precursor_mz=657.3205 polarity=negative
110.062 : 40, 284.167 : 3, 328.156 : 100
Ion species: [2M-H]-. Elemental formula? C19H23NO4. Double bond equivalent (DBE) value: 9. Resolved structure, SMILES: CCC(C)C(C(=O)NCc1cc(C(=O)O)c(C)o1)c1ccccc1. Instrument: Bruker timsTOF Pro 2. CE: stepped 20/40/60 eV. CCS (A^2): 261.6.
